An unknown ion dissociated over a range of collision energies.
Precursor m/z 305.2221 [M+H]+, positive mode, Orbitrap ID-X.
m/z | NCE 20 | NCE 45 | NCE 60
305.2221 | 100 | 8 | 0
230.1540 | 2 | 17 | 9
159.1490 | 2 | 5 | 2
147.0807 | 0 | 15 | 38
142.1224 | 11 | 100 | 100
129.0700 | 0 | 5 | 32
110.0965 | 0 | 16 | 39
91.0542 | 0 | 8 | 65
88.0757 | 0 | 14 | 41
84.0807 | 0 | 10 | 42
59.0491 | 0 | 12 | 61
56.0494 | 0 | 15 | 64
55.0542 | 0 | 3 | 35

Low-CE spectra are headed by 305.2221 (C18H29N2O2+); high-CE spectra are headed by 142.1224 (C8H16NO+).
{"fragments": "230.1540 C15H20NO+, 147.0807 C10H11O+, 142.1224 C8H16NO+, 129.0700 C10H9+, 110.0965 C7H12N+, 91.0542 C7H7+, 88.0757 C4H10NO+, 84.0807 C5H10N+", "formula": "C18H28N2O2", "smiles": "COCCN1CCC(NC(=O)CCCc2ccccc2)CC1"}
